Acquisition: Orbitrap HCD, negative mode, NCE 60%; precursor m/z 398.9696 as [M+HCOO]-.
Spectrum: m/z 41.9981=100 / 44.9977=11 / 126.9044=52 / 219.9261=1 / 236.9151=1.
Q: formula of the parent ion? C10H12IN2O7-
Identify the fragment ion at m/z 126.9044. I-
Neutral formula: C9H11IN2O5
Structural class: Nucleosides, nucleotides, and analogues > Pyrimidine nucleosides > Pyrimidine 2-deoxyribonucleosides
Does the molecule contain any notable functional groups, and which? alcohol; pyrimidine
Putative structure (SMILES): C1C(O)C(CO)OC1n1cc(I)c(=O)[nH]c1=O
Record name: idoxuridine
